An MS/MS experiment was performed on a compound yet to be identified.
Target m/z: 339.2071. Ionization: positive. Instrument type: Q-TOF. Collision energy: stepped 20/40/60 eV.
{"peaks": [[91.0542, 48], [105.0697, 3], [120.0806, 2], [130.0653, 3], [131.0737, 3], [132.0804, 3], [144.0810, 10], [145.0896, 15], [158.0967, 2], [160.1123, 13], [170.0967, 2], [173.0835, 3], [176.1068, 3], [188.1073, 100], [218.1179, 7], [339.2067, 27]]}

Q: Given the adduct [M+H]+, what is the neutral mass? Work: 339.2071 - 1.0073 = 338.1998 Da.
Mass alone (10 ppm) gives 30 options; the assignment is C21H26N2O2, error +1.2 ppm, RDBE 10.
Main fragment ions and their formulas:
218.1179 C13H16NO2+, loss of C8H11N
188.1073 C12H14NO+, loss of C9H13NO
160.1123 C11H14N+, loss of C10H13NO2
145.0896 C10H11N+, loss of C11H16NO2
144.0810 C10H10N+, loss of C11H17NO2
130.0653 C9H8N+, loss of C12H19NO2
91.0542 C7H7+, loss of C14H20N2O2; benzyl/tropylium
Assigned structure Cc1cc(C)cc(NC(=O)CC2CN(Cc3ccccc3)CCO2)c1; molecular formula C21H26N2O2.
